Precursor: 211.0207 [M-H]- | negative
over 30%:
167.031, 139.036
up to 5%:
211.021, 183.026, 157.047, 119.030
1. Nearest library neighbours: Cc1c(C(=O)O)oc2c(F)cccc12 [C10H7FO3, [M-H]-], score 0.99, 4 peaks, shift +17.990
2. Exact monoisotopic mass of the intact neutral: 212.0285
3. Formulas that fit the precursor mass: C8H8F4S (-1.5 ppm), C7H11Cl2FN2 (-1.7 ppm), C10H6F2O3 (-2.5 ppm), C13H5FO2 (+2.9 ppm); 9 CHNOPSFCl formulas within 5 ppm
4. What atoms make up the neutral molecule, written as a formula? C10H6F2O3
5. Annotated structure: Cc1c(C(=O)O)oc2c(F)cc(F)cc12
6. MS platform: Orbitrap ID-X
7. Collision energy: NCE 20
